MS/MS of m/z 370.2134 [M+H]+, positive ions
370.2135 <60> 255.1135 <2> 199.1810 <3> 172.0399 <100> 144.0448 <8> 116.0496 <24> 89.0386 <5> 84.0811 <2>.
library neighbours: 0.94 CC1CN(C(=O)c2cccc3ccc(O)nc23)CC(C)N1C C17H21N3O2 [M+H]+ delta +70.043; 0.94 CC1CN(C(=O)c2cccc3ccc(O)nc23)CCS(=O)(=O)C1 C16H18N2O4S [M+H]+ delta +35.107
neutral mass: 369.2052
candidate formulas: C21H27N3O3 (+2.4 ppm), C20H32ClNO3 (-2.6 ppm), C19H24FN7 (-4.3 ppm), C26H27NO (-8.5 ppm), C14H32N3O6P (+8.8 ppm); 44 CHNOPSFCl formulas within 10 ppm
formula: C21H27N3O3
precursor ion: C21H28N3O3+
fragments: 172.0399 C10H6NO2+, 144.0448 C9H6NO+, 116.0496 C8H6N+
smiles: N1(C2CCN(C(=O)c3cccc4ccc(O)nc34)CC2)CC(C)OC(C)C1
instrument: Bruker timsTOF Pro 2
collision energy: 20/40/60 eV combined
ccs: 182.5
